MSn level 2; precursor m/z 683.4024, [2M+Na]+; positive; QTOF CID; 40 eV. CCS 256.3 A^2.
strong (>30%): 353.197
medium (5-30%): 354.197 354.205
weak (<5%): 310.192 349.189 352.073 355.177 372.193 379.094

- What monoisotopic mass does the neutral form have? 330.2056
- Give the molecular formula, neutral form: C18H26N4O2
